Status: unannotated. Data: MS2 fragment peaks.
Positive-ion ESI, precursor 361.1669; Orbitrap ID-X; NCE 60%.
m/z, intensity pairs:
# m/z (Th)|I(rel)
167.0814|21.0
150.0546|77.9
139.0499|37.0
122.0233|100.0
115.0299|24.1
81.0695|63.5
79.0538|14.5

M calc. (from [M+H]+): 361.1669 - 1.0073 = 360.1596 Da
Elemental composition C18H21FN4O3 (-0.4 ppm, RDBE 10), picked from 40 formulas within 5 ppm.
Assign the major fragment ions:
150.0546 C8H8NO2+, loss of C10H14FN3O
139.0499 C6H7N2O2+, loss of C12H15FN2O
122.0233 C6H4NO2+, loss of C12H18FN3O
115.0299 C4H4FN2O+, loss of C14H18N2O2
81.0695 C6H9+, loss of C12H13FN4O3
Pieces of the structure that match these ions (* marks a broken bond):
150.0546 *C(=O)c1ccc(OCC)nc1
139.0499 *NC(=O)c1ccc(O*)nc1
122.0233 *Oc1ccc(C(*)=O)cn1
115.0299 *Oc1ncc(F)cn1
ID: CCOc1ccc(C(=O)NC2CCC(Oc3ncc(F)cn3)CC2)cn1  FORMULA: C18H21FN4O3
